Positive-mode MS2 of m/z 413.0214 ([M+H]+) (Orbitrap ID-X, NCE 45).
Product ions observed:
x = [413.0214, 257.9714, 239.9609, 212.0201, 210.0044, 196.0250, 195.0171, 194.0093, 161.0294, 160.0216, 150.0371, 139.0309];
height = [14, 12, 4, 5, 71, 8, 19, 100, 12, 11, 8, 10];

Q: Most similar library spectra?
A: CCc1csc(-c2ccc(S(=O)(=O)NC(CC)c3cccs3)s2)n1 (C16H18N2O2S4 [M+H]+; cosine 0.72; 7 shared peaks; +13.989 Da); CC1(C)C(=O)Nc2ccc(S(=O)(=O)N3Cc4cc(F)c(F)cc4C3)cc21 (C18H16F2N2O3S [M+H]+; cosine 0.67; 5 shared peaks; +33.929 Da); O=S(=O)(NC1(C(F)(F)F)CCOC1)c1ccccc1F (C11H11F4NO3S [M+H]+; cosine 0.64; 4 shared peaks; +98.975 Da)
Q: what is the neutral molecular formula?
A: C17H17ClN2O2S3
Q: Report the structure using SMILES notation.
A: Cc1csc(-c2cc(S(=O)(=O)NCCc3ccc(Cl)cc3)c(C)s2)n1
Q: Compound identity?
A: N-[2-(4-chlorophenyl)ethyl]-2-methyl-5-(4-methyl-1,3-thiazol-2-yl)thiophene-3-sulfonamide
